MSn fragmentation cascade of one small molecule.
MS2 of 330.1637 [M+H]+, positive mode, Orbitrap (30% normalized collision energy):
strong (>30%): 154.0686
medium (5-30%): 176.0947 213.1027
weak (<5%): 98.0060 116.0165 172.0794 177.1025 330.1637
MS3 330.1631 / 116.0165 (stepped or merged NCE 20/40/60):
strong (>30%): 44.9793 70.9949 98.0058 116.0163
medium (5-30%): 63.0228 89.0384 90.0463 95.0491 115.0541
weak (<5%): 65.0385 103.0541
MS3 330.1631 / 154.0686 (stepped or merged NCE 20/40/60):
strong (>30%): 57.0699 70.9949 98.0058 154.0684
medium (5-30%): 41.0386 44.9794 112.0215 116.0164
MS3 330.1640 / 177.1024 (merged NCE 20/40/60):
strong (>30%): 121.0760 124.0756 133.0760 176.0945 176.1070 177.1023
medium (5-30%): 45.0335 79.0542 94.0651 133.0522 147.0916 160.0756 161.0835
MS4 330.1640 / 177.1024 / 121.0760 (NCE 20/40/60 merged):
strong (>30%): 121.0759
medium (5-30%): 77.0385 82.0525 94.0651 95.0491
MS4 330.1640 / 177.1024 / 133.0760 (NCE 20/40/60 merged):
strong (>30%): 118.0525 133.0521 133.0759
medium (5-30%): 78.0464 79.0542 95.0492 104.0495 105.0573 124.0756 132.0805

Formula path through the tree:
C18H24N3OS+, minus C10H12N2O gives C8H12NS+
C18H24N3OS+, minus C8H11NS gives C10H13N2O+, minus C3H4O gives C7H9N2+
C18H24N3OS+, minus C8H11NS gives C10H13N2O+, minus C2H4O gives C8H9N2+
- Neutral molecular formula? C18H23N3OS
- Canonical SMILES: CC(C)(C)c1nc(CNc2ccc3c(c2)CCCC(=O)N3)cs1
